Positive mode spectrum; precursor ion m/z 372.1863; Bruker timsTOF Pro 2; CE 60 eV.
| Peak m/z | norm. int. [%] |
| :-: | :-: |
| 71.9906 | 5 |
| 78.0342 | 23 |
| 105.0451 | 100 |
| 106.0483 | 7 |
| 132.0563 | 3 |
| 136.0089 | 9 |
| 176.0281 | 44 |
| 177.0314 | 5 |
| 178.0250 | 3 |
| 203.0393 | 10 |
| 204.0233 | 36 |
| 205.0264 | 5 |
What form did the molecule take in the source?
[M+H]+
What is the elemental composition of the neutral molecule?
C19H25N5OS
Q: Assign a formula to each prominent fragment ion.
204.0233 C9H6N3OS+, 203.0393 C9H7N4S+, 176.0281 C8H6N3S+, 105.0451 C6H5N2+, 78.0342 C5H4N+
Connectivity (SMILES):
O=C(c1csc(Nc2ccccn2)n1)N1CCCN(CC2CCC2)CC1
Which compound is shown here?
N-{4-[4-(cyclobutylmethyl)-1,4-diazepane-1-carbonyl]-1,3-thiazol-2-yl}pyridin-2-amine
